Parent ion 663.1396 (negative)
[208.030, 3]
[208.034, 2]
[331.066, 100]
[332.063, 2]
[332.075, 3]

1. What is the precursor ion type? [2M-H]-
2. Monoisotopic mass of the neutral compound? 332.0743
3. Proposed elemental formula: C15H13FN4O2S
4. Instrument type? Bruker timsTOF Pro 2
5. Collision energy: 20 eV
6. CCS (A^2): 264.1
